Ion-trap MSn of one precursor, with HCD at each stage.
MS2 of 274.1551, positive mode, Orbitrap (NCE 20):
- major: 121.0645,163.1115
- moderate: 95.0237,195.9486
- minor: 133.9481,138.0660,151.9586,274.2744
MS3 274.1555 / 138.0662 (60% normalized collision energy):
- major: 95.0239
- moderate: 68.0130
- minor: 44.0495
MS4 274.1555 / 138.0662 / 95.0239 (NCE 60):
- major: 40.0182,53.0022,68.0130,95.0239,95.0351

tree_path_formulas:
C15H20N3O2+, minus C9H12O gives C6H8N3O+, minus C2H5N gives C4H3N2O+
{"adduct": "[M+H]+", "formula": "C15H19N3O2", "smiles": "CC(C)Oc1ccc(C(C)NC(=O)c2cn[nH]c2)cc1"}
